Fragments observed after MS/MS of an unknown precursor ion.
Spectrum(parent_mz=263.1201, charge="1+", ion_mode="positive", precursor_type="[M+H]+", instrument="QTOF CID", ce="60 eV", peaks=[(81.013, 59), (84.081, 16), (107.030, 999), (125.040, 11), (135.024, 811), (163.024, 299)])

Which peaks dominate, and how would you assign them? 135.024 C8H4FO+, 107.030 C7H4F+
The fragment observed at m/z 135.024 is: C8H4FO+
What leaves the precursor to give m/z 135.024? C6H12N2O
What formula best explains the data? C14H15FN2O2
Enter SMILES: O=C(NCC1CCCN1)c1ccc(F)c2occc12
